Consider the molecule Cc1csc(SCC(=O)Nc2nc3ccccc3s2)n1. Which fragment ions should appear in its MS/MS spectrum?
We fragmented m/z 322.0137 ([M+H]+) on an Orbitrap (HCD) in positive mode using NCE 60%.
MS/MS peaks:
44.9792 (3), 58.9947 (14), 100.0212 (3), 102.9667 (68), 143.9933 (100), 151.0321 (19), 162.0040 (4), 171.9884 (39)
